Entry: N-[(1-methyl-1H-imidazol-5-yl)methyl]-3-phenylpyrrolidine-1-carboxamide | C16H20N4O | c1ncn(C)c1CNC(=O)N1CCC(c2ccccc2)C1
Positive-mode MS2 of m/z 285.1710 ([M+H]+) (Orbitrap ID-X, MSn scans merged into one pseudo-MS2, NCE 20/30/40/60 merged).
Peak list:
42.0338 [2.9][C2H4N+] 54.0338 [5.1][C3H4N+] 56.0130 [10.1][C2H2NO+] 68.0494 [5.9][C4H6N+] 81.0446 [2.5][C4H5N2+] 83.0601 [11.4][C4H7N2+] 95.0602 [24.0][C5H7N2+] 96.0680 [19.2][C5H8N2+] 138.0659 [100.0][C6H8N3O+] 148.1118 [8.9][C10H14N+] 285.1711 [57.8][C16H21N4O+]
